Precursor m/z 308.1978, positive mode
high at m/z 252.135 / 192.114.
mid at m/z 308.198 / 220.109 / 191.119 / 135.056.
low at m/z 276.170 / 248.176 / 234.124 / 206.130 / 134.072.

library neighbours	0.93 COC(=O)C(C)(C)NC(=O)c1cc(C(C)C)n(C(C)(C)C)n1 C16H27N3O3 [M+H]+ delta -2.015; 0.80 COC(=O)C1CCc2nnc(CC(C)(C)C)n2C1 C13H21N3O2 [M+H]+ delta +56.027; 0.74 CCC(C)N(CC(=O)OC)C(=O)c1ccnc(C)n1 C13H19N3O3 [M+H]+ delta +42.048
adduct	[M+H]+
candidate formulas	C16H25N3O3 (+3.0 ppm), C14H27F2N3S (+3.7 ppm), C14H22FN7 (-5.0 ppm), C11H26ClN7O (+5.8 ppm), C11H23F2N7O (-8.8 ppm); 14 CHNOPSFCl formulas within 10 ppm
formula	C16H25N3O3
fragments	252.135 C12H18N3O3+; 220.109 C11H14N3O2+; 192.114 C10H14N3O+
neutral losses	C4H8 (butene) to 252.135
groups	ester; amide; methoxy; pyrazole
smiles	COC(=O)C(C)(C)NC(=O)c1cc(C2CC2)n(C(C)(C)C)n1
instrument	Bruker timsTOF Pro 2
collision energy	20 eV
ccs	178.5
